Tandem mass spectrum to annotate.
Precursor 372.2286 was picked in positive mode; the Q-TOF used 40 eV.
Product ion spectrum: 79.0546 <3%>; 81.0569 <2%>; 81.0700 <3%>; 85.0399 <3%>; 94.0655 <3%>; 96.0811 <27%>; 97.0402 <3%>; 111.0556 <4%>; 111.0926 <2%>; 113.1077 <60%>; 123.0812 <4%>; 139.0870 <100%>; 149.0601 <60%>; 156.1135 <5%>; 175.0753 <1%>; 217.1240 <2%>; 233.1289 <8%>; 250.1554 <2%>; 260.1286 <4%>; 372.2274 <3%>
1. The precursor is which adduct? [M+H]+
2. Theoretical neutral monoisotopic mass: 371.2209
3. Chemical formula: C21H29N3O3
4. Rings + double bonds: 9
5. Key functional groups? secondary amine, urea, benzene ring, piperidine, piperazine
6. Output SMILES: O=C(NCC1(c2ccc3c(c2)OCCO3)CCCC1)N1CC2CCC1CN2
7. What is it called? N-{[1-(2,3-dihydro-1,4-benzodioxin-6-yl)cyclopentyl]methyl}-2,5-diazabicyclo[2.2.2]octane-2-carboxamide
